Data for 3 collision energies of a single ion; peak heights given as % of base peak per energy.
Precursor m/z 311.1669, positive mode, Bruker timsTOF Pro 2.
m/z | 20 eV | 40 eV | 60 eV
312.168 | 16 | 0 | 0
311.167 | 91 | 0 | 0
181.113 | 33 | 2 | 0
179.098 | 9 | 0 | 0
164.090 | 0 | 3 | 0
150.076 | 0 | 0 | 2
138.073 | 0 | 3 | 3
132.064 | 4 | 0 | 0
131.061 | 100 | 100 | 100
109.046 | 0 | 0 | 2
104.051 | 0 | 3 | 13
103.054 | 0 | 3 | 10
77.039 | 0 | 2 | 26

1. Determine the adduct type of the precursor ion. [M+H]+
2. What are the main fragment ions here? 181.113 C10H14FN2+; 131.061 C8H7N2+; 104.051 C7H6N+; 77.039 C6H5+
3. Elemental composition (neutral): C18H19FN4
4. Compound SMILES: Fc1cccc(C2CNCCN2Cc2ccc3cn[nH]c3c2)c1
